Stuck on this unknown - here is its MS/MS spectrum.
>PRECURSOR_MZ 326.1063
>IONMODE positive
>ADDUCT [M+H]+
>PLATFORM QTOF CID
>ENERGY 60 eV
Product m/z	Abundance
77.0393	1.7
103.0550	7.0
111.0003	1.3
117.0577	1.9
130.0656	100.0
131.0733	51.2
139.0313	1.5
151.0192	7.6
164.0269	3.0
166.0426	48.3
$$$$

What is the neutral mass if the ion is [M+H]+? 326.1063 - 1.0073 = 325.0990 Da.
With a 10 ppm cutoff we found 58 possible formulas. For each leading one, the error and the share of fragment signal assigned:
C13H13F2N5O3 +1.2 ppm, 100%
C11H15F4N5S +1.8 ppm, 100%
C16H15N5OS -2.2 ppm, 100%
C18H16ClN3O +2.6 ppm, 100%
C17H16N3O2P +3.1 ppm, 100%
While C18H16ClN3O and C13H13F2N5O3 explain an equal share of the peaks, the assignment goes to C18H16ClN3O (+2.6 ppm, RDBE 12).
Major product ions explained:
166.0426 C9H9ClN+, loss of C9H8N2O
164.0269 C9H7ClN+, loss of C9H10N2O
131.0733 C9H9N+, loss of C9H8ClN2O
130.0656 C9H8N+, loss of C9H9ClN2O
103.0550 C8H7+, loss of C10H10ClN3O
Substructures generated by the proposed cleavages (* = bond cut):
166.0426 *CN1CCc2c(Cl)cccc21
164.0269 *CN1CCc2c(Cl)cccc21
131.0733 *CN1CCc2c(*)cccc21
130.0656 *CN1CCc2c(*)cccc21
What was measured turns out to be Cn1c(CN2CCc3c(Cl)cccc32)nc2ccccc2c1=O, i.e. C18H16ClN3O.
